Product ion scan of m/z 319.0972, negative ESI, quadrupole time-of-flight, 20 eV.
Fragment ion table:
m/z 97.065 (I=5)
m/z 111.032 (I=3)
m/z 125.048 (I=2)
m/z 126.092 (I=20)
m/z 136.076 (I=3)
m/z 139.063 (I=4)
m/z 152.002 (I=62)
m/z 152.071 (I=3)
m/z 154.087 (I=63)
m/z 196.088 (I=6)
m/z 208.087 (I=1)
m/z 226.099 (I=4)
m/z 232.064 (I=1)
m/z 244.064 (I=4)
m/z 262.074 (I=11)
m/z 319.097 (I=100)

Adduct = [M-H]-
Neutral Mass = 320.1040
Precursor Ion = C15H16ClN4O2-
Fragments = 262.074 C13H13ClN3O-, 244.064 C13H11ClN3-, 226.099 C13H12N3O-, 196.088 C12H10N3-, 154.087 C8H12NO2-, 152.002 C6H3ClN3-, 126.092 C7H12NO-, 97.065 C6H9O-
Formula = C15H17ClN4O2
Rdbe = 9
Groups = amide; nitrile; pyridine; pyrrolidine; aryl chloride
Smiles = CNC(=O)C12CCOCC1CN(c1nccc(C#N)c1Cl)C2
